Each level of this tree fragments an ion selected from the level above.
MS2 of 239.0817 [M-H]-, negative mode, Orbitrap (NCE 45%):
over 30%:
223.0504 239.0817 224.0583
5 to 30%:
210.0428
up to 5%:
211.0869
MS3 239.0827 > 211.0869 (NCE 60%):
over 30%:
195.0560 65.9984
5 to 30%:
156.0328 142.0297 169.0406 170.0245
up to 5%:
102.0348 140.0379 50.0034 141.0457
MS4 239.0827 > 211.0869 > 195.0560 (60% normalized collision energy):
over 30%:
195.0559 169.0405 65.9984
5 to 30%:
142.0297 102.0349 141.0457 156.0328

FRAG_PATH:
C14H11N2O2- -(CO)-> C13H11N2O- -(CH4)-> C12H7N2O-
FORMULA: C14H12N2O2
SMILES: CC(C)c1nc2c([nH]1)C(=O)C(=O)c1ccccc1-2
